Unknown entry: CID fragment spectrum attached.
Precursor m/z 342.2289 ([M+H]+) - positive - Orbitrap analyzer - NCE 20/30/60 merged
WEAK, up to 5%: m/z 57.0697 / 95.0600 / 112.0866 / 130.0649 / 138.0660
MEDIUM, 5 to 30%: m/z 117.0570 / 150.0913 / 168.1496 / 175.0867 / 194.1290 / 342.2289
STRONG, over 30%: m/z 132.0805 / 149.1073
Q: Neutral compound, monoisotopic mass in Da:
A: 341.2216
Q: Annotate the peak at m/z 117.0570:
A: C8H7N+
Q: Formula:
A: C19H27N5O
Q: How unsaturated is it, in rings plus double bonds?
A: 9
Q: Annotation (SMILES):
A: C(C)(C)Cn1ncc(NC(=O)NC2CCCc3cccnc32)c1CC
Q: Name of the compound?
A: 3-[5-ethyl-1-(2-methylpropyl)-1H-pyrazol-4-yl]-1-[(8S)-5,6,7,8-tetrahydroquinolin-8-yl]urea
